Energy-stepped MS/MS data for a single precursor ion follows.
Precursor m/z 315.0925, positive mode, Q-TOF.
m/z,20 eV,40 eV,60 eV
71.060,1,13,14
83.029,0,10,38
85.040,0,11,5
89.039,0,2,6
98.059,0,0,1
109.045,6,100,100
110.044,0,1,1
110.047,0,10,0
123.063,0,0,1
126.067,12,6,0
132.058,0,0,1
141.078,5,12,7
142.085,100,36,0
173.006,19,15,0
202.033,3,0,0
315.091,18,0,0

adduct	[M+H]+
formula	C12H15FN4O3S
smiles	c1cc(C)c(F)cc1S(=O)(=O)NCc1nc(N(C)C)no1
